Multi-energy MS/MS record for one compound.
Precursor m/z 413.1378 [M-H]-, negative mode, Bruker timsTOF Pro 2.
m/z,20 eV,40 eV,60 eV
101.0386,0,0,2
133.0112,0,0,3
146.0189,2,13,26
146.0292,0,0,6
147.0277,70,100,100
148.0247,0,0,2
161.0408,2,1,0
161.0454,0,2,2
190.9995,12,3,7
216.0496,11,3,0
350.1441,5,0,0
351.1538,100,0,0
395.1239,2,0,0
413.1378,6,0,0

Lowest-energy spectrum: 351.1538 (C21H23N2OS-) on top. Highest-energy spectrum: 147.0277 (C9H7S-) on top.
Q: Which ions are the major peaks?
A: 351.1538 C21H23N2OS-, 216.0496 C12H10NOS-, 190.9995 C10H7S2-, 147.0277 C9H7S-, 146.0189 C9H6S-
Q: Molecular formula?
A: C22H26N2O2S2
Q: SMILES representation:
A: CCN(CCNC(=O)c1sc2ccccc2c1CS(C)=O)c1ccccc1C
